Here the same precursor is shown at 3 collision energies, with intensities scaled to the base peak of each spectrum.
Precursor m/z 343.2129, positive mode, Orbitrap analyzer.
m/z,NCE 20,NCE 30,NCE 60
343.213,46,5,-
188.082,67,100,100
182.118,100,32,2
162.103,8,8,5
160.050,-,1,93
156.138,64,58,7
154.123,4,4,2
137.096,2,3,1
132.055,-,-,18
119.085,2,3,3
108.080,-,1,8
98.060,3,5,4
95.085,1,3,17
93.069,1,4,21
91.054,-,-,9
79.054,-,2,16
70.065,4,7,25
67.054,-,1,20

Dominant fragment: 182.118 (C10H16NO2+) at low energy, 188.082 (C10H10N3O+) at high energy.
Adduct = [M+H]+
Fragments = 188.082 C10H10N3O+; 182.118 C10H16NO2+; 160.050 C8H6N3O+; 156.138 C9H18NO+; 132.055 C7H6N3+; 95.085 C7H11+; 93.069 C7H9+; 79.054 C6H7+
Formula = C19H26N4O2
Smiles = CCn1ncc2ccc(NC(=O)N3CCCC3C3CCOCC3)cc21
